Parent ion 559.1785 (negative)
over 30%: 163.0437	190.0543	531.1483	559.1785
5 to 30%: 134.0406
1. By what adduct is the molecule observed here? [M-H]-
2. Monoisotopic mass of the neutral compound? 560.1871
3. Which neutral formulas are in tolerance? C17H31ClF2N10O5S (+0.3 ppm), C22H39Cl2F5N2S2 (+1.1 ppm), C30H26F2N4O5 (-2.4 ppm), C21H38Cl2N4O7S (+3.5 ppm), C27H27F3N4O6 (-4.4 ppm); 321 CHNOPSFCl formulas within 5 ppm
4. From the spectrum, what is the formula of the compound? C30H26F2N4O5
5. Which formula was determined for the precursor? C30H25F2N4O5-
6. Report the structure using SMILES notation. CCOc1cn(-c2ccc(F)cc2C)nc1C(=O)Nc1ccc(Oc2ccnc3cc(OC)c(OC)cc23)c(F)c1
7. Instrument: Orbitrap ID-X, MSn scans merged into one pseudo-MS2
8. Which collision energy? merged NCE 20/30/40/60
